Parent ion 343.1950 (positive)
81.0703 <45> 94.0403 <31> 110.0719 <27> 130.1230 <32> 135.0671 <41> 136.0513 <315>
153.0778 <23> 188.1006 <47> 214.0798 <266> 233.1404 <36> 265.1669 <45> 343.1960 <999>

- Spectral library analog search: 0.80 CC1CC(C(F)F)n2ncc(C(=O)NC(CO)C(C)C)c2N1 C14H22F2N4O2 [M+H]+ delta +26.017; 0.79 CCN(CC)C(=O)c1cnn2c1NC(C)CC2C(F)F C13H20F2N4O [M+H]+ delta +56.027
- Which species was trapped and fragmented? [M+H]+
- Formula: C16H24F2N4O2
- Elemental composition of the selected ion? C16H25F2N4O2+
- Major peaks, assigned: 265.1669 C13H21N4O2+, 214.0798 C9H10F2N3O+, 188.1006 C8H12F2N3+, 130.1230 C7H16NO+, 94.0403 C4H4N3+, 81.0703 C6H9+
- Which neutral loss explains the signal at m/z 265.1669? C3H4F2
- Structure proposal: COC1CCC(NC(=O)c2cnn3c2NC(C)CC3C(F)F)CC1
- Instrument: Bruker timsTOF Pro 2
- Which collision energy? 20/40/60 eV combined
- CCS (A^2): 186.3
